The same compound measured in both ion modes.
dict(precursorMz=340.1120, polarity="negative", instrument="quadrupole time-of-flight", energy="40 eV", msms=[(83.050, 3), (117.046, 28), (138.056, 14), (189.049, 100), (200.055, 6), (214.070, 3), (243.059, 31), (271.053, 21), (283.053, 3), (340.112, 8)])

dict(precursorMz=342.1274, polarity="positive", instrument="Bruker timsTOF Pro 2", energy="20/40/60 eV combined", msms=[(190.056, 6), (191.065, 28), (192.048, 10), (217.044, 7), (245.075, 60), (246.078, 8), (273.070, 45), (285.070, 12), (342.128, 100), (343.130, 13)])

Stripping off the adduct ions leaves 341.1193 from 340.1120 as [M-H]-, 341.1201 from 342.1274 as [M+H]+.
{"formula": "C18H19N3O2S", "fragments": "from the [M+H]+ precursor, 285.070 C15H13N2O2S+, 273.070 C14H13N2O2S+, 245.075 C13H13N2OS+, 217.044 C11H9N2OS+, 191.065 C10H11N2S+", "smiles": "Cc1csc(-c2ccc(NC(=O)C3CC(=O)N(C4CC4)C3)cc2)n1"}
